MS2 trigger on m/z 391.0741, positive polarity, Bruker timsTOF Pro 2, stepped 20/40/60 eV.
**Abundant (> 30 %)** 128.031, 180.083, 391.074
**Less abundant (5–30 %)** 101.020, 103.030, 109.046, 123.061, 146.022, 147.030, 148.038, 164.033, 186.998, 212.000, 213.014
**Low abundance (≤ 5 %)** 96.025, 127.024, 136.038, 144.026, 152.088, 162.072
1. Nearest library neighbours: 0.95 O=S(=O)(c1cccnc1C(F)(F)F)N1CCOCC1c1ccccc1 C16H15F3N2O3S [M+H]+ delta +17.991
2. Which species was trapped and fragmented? [M+H]+
3. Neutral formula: C16H14F4N2O3S
4. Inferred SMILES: O=S(=O)(c1cccnc1C(F)(F)F)N1CCOCC1c1cccc(F)c1
